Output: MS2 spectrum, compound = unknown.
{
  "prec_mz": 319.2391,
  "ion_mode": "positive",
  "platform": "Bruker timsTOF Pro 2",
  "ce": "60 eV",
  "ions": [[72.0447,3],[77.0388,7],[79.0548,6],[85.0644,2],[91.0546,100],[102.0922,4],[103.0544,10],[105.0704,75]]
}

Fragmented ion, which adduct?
[M+H]+
What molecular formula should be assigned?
C19H30N2O2
Best-matching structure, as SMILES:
C(C)(C)(c1ccccc1)C(C)NC(=O)CCNC(=O)C(C)(C)C
